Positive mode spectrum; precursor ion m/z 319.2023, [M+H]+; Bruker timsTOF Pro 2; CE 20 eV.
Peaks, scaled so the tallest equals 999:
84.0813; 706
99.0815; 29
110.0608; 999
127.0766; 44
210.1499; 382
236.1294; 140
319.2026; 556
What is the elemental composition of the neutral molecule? C18H26N2O3
Structure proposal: Cc1cnccc1OC1CCN(C(=O)C2CCCOC2C)CC1
